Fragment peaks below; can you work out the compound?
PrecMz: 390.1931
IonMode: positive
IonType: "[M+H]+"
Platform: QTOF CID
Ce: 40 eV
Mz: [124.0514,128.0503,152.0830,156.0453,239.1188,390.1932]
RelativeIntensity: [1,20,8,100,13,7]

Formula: C22H23N5O2
Groups: amide; aniline nitrogen; benzene ring; pyridine; piperidine
Smiles: O=C(c1cncc2ccccc12)N1CCCC(n2ncc(N3CCC3)cc2=O)C1
Name: 5-(azetidin-1-yl)-2-[1-(isoquinoline-4-carbonyl)piperidin-3-yl]-2,3-dihydropyridazin-3-one
